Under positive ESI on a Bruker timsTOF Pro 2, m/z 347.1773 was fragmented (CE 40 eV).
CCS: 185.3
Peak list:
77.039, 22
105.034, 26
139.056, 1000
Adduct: [M+H]+
Formula: C19H23FN2O3
Rdbe: 9
Groups: amide, methoxy, tertiary amine, benzene ring, piperidine, furan, aryl fluoride
Smiles: COc1ccc(CN2CCC(NC(=O)c3ccc(C)o3)CC2)cc1F
Name: N-{1-[(3-fluoro-4-methoxyphenyl)methyl]piperidin-4-yl}-5-methylfuran-2-carboxamide
